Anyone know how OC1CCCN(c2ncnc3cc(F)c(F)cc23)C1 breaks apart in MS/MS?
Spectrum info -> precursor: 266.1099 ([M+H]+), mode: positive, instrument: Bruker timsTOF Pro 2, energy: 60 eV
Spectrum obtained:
139.0238 54 / 140.0309 38 / 152.0313 22 / 165.0269 100 C8H3F2N2+ / 166.0311 83 / 167.0422 85 C8H5F2N2+ / 194.0536 69 C9H6F2N3+ / 206.0537 29 C10H6F2N3+
CCS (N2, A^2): 154.1
